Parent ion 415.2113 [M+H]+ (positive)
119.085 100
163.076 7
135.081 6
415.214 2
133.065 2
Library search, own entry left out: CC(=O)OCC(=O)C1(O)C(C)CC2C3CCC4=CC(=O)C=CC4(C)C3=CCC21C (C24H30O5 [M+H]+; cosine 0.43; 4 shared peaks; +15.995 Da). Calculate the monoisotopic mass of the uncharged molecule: 414.2042. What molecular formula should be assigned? C24H30O6. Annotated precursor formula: C24H31O6+. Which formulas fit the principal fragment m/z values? 163.076 C10H11O2+; 135.081 C9H11O+; 119.085 C9H11+. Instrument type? Orbitrap ID-X. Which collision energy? 15% (normalized).
